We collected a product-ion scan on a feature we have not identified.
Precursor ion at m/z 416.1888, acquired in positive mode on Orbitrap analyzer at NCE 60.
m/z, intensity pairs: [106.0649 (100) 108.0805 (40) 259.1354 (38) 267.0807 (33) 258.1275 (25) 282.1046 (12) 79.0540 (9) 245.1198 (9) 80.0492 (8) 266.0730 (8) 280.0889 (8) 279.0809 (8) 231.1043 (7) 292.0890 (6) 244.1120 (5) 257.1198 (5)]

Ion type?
[M+H]+
Molecular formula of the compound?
C26H26ClN3
Canonical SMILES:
Cc1cncc(CN2CCC(=C3c4ccc(Cl)cc4CCc4cccnc43)CC2)c1
Common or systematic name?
Rupatadine
